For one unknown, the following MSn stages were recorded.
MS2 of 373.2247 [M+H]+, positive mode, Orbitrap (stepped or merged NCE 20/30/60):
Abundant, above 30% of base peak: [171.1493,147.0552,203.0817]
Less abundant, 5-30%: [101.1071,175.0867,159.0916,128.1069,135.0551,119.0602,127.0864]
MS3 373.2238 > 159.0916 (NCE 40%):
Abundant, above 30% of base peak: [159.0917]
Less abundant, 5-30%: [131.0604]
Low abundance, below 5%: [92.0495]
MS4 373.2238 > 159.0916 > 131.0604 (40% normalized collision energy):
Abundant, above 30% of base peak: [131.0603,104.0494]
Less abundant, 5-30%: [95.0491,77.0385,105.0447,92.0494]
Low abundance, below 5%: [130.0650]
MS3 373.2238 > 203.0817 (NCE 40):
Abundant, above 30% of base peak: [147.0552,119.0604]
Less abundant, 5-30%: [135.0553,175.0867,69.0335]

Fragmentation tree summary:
C20H29N4O3+ -(C10H18N2O3)-> C10H11N2+ -(C2H4)-> C8H7N2+
C20H29N4O3+ -(C9H18N2O)-> C11H11N2O2+
Anyone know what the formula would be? C20H28N4O3
Annotation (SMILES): CC(C)C(=O)N1CCCN(C(=O)Nc2ccccc2N2CCCC2=O)CC1
